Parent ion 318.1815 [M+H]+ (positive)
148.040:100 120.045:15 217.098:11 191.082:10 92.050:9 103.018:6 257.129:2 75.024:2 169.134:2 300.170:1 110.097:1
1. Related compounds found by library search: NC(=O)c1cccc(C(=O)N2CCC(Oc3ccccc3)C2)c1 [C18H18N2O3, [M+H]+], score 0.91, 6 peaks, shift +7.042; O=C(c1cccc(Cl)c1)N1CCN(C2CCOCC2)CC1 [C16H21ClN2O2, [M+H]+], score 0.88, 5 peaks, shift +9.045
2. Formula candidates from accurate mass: C17H23N3O3 (+0.9 ppm), C15H25F2N3S (+1.6 ppm), C12H26F3N3OS (-2.0 ppm), C11H25F2N3O5 (-6.3 ppm); 23 CHNOPSFCl formulas within 10 ppm
3. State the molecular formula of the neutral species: C17H23N3O3
4. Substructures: amide, alcohol, tertiary amine, benzene ring, piperazine
5. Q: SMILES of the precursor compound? NC(=O)c1cccc(C(=O)N2CCN(C3CCCC3O)CC2)c1
6. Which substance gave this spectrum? 3-[4-(2-hydroxycyclopentyl)piperazine-1-carbonyl]benzamide
7. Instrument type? Bruker timsTOF Pro 2
8. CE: 40 eV
9. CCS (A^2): 179.0
